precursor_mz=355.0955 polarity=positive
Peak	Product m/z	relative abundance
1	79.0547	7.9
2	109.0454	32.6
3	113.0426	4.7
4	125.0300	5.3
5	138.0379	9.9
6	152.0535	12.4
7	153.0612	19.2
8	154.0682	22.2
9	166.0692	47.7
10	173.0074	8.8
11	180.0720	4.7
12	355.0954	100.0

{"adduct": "[M+H]+", "neutral_mass": "354.0872", "formula": "C16H19FN2O2S2", "fragments": "154.0682 C8H12NS+; 153.0612 C8H11NS+; 109.0454 C7H6F+", "smiles": "Cc1ccc(S(=O)(=O)NCCc2nc3c(s2)CCCC3)cc1F", "instrument": "Bruker timsTOF Pro 2", "collision_energy": "20/40/60 eV combined", "ccs": "180.7"}
